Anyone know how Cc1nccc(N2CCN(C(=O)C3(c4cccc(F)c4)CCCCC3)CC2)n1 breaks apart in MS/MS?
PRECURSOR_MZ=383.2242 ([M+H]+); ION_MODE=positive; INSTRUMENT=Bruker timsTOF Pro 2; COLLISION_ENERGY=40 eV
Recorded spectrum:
109.045 12
123.080 17
136.087 19
177.110 13
178.122 31
179.129 18
274.161 11
383.225 100
Collision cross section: 187.8
